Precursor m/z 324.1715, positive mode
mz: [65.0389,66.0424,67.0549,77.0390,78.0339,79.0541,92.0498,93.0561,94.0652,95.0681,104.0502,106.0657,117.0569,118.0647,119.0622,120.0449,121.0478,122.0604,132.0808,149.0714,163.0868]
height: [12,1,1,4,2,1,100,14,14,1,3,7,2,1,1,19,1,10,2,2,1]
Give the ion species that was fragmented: [M+H]+. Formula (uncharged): C19H21N3O2. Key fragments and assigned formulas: 122.0604 C7H8NO+, 120.0449 C7H6NO+, 106.0657 C7H8N+, 94.0652 C6H8N+, 92.0498 C6H6N+, 77.0390 C6H5+, 65.0389 C5H5+. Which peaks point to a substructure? 77.0390 = phenyl. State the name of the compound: N-ethyl-6-methyl-N-(2-oxo-1-phenylpyrrolidin-3-yl)pyridine-3-carboxamide. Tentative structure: CCN(C(=O)c1ccc(C)nc1)C1CCN(c2ccccc2)C1=O. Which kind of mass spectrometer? Bruker timsTOF Pro 2. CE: 60 eV. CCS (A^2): 182.0.
